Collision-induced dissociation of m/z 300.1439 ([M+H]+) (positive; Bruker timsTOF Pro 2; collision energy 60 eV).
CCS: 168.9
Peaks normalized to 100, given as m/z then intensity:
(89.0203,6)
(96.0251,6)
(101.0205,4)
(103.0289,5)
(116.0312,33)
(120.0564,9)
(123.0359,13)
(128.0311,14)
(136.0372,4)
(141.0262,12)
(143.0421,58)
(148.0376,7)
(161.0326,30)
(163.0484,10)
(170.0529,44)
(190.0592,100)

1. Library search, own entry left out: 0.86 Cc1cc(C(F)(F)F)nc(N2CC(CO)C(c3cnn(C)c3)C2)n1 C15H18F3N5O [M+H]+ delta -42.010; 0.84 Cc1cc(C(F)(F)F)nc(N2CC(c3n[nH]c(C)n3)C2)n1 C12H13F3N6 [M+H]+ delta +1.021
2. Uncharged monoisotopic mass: 299.1358
3. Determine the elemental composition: C13H16F3N5
4. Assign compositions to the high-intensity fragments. 163.0484 C6H6F3N2+, 161.0326 C6H4F3N2+, 143.0421 C6H5F2N2+, 141.0262 C6H3F2N2+, 128.0311 C6H4F2N+, 123.0359 C6H4FN2+, 120.0564 C6H6N3+, 103.0289 C6H3N2+
5. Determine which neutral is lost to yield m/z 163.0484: C7H11N3
6. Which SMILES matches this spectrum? Cc1cc(C(F)(F)F)nc(Nc2cnn(C(C)(C)C)c2)n1
7. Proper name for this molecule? N-(1-tert-butyl-1H-pyrazol-4-yl)-4-methyl-6-(trifluoromethyl)pyrimidin-2-amine
